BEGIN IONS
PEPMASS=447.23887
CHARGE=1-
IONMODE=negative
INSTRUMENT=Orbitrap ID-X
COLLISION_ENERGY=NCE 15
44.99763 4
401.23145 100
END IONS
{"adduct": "[M+HCOO]-", "formula": "C24H34O5", "precursor_ion": "C25H35O7-", "fragments": "401.23145 C24H33O5-; 44.99763 CHO2-", "class": "Lipids and lipid-like molecules > Steroids and steroid derivatives > Bile acids, alcohols and derivatives", "smiles": "O=C1CCC2(C)C(C1)CC(=O)C1C2CC(=O)C2(C)C(C(C)CCC(=O)O)CCC12", "name": "dehydrocholic acid"}
